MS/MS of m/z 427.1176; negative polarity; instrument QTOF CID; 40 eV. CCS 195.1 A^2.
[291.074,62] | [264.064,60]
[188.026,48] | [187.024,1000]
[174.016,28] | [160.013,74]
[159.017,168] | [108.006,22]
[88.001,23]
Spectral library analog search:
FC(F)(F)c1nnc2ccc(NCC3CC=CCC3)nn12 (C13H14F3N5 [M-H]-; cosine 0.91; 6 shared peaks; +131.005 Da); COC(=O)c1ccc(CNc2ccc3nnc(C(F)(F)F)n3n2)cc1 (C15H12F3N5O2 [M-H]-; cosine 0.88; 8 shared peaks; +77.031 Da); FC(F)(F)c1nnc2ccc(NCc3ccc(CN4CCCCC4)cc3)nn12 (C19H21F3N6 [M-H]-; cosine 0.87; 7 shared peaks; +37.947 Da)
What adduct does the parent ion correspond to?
[M-H]-
Calculate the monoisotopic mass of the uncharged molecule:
428.1242
Neutral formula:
C17H19F3N6O2S
Fragment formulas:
187.024 C6H2F3N4-
Please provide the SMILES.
CCN(CC)S(=O)(=O)c1ccc(CNc2ccc3nnc(C(F)(F)F)n3n2)cc1
